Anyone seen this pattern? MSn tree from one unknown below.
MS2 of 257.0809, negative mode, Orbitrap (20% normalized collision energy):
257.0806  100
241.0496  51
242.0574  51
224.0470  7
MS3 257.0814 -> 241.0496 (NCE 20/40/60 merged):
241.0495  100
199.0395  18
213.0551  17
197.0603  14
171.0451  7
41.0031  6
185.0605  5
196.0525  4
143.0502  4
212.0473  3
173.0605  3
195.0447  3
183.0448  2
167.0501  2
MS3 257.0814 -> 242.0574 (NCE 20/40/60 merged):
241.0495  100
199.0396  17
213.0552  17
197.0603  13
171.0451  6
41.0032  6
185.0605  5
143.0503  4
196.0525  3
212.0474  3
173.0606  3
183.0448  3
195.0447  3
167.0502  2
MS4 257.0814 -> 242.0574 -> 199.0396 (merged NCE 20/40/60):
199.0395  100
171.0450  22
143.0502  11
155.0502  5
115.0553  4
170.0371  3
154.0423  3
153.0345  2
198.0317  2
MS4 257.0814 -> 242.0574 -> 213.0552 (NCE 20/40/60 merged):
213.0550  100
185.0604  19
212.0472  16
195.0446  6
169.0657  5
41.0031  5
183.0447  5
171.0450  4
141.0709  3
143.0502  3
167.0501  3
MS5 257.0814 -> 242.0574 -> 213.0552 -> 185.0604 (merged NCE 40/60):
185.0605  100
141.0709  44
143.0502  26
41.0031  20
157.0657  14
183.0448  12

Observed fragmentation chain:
C15H13O4- -(CH4)-> C14H9O4-
C15H13O4- -(CH3)-> C14H10O4- -(C2H3O)-> C12H7O3-
C15H13O4- -(CH3)-> C14H10O4- -(CHO)-> C13H9O3- -(CO)-> C12H9O2-
1. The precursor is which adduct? [M-H]-
2. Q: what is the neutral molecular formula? C15H14O4
3. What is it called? Isorhapontigenin
4. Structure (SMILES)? COc1cc(C=Cc2cc(O)cc(O)c2)ccc1O
